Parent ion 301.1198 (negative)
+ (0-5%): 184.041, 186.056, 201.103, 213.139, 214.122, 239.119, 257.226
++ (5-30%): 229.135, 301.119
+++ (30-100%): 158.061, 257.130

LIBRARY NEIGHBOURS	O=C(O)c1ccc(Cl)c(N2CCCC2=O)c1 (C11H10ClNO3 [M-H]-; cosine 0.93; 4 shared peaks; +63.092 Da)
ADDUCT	[M-H]-
NEUTRAL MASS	302.1267
CANDIDATE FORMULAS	C16H18N2O4 (+1.4 ppm), C17H14N6 (-3.0 ppm), C19H17F3 (-3.8 ppm); 41 CHNOPSFCl formulas within 10 ppm
FORMULA	C16H18N2O4
FRAGMENTS	257.130 C15H17N2O2-; 229.135 C14H17N2O-; 213.139 C14H17N2-; 186.056 C11H8NO2-; 158.061 C10H8NO-
GROUPS	carboxylic acid, lactam, benzene ring
SMILES	CC(C)CN1C(=O)c2ccccc2N2C(=O)CCC12C(=O)O
NAME	4-(2-methylpropyl)-1,5-dioxo-1H,2H,3H,3aH,4H,5H-pyrrolo[1,2-a]quinazoline-3a-carboxylic acid
INSTRUMENT	Bruker timsTOF Pro 2
COLLISION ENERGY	20 eV
CCS	168.5
